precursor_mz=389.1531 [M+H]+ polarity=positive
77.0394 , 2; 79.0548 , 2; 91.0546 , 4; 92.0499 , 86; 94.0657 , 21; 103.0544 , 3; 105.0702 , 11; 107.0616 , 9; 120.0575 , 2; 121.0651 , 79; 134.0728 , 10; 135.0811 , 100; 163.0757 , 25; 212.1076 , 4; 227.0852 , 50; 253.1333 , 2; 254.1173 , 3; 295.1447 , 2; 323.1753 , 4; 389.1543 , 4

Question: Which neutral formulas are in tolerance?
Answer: C20H24N2O4S (+0.4 ppm), C13H18F6N6O (+3.1 ppm), C16H17F5N6 (+6.0 ppm), C22H22F2O4 (-7.2 ppm); 125 CHNOPSFCl formulas within 10 ppm
Question: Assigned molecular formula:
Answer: C20H24N2O4S
Question: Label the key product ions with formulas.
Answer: 163.0757 C10H11O2+, 135.0811 C9H11O+, 134.0728 C9H10O+, 121.0651 C8H9O+, 107.0616 C6H7N2+, 105.0702 C8H9+, 94.0657 C6H8N+, 92.0499 C6H6N+
Question: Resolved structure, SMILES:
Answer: COc1cccc(CCC(=O)N(Cc2cccnc2)C2CCS(=O)(=O)C2)c1
Question: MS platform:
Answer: Bruker timsTOF Pro 2
Question: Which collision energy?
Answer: 40 eV
Question: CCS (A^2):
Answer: 185.1
